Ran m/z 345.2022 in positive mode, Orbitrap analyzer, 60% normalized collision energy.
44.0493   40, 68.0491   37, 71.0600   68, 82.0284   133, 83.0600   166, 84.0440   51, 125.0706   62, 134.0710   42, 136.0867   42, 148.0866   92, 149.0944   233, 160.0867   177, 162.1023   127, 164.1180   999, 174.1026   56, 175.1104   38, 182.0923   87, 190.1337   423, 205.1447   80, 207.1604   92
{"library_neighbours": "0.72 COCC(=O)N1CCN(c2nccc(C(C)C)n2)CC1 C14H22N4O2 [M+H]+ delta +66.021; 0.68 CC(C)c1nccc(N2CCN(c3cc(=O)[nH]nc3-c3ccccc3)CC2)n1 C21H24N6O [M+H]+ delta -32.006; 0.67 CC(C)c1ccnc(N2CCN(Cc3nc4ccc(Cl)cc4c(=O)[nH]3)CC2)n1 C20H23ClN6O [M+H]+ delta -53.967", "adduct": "[M+H]+", "neutral_mass": "344.1961", "formula": "C17H24N6O2", "precursor_ion": "C17H25N6O2+", "rdbe": "9", "smiles": "CCc1c(C)ncnc1N1CCN(c2cc(=O)n(C)c(=O)n2C)CC1"}
